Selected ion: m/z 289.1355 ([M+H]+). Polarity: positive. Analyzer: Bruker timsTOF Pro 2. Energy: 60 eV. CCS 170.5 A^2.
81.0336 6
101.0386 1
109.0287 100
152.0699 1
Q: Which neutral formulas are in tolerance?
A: C16H17FN2O2 (+2.8 ppm), C8H21FN4O4S (+5.1 ppm), C11H18ClFN6 (+5.8 ppm), C11H17F5N2O (+7.4 ppm), C11H20N4O3S (+9.1 ppm); 26 CHNOPSFCl formulas within 10 ppm
Q: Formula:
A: C16H17FN2O2
Q: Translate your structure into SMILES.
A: c1cc(F)cc(C2CN(C(=O)c3occc3C)CCN2)c1
Q: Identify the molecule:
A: 3-(3-fluorophenyl)-1-(3-methylfuran-2-carbonyl)piperazine
